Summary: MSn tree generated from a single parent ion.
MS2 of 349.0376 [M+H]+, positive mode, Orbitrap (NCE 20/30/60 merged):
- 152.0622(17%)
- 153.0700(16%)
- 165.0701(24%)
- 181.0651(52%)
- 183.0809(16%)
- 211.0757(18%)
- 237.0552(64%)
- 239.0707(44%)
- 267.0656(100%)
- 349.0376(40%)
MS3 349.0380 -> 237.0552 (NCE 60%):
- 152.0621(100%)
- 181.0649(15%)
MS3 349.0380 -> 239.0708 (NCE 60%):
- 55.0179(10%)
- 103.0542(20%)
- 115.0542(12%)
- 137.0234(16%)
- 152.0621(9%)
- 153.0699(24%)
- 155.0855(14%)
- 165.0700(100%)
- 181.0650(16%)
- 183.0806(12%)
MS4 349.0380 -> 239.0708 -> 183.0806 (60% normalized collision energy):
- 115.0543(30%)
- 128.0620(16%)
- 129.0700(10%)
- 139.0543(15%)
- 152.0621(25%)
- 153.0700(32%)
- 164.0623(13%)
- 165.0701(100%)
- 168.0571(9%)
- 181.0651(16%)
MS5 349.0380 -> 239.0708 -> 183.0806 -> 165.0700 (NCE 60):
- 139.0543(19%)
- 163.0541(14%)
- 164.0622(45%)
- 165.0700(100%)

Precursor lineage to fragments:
C16H13O7S+ -(CH4O4S)-> C15H9O3+
C16H13O7S+ -(CH2O4S)-> C15H11O3+ -(C2O2)-> C13H11O+ -(H2O)-> C13H9+
Candidate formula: C16H12O7S
SMILES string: COc1ccc(-c2coc3cc(O)ccc3c2=O)cc1S(=O)(=O)O
